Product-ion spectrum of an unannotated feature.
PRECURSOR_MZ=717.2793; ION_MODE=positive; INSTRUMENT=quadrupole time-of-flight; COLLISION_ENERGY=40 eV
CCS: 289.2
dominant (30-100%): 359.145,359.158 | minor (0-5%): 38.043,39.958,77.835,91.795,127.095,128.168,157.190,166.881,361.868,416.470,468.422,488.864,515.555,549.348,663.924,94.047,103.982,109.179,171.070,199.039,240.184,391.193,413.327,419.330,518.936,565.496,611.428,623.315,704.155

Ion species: [2M+H]+. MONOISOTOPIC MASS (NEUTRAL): 358.1363. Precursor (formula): C32H47F2N4O8S2+. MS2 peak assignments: 103.982 C2H2NO2S+. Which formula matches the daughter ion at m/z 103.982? C2H2NO2S+. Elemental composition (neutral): C16H23FN2O4S. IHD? 6. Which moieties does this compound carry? secondary amine, sulfonamide, benzene ring, pyrrolidine, aryl fluoride. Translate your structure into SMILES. C1COCCC1Oc1ccc(S(=O)(=O)NCC2CCCN2)cc1F. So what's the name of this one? 3-fluoro-4-(oxan-4-yloxy)-N-[(pyrrolidin-2-yl)methyl]benzene-1-sulfonamide.
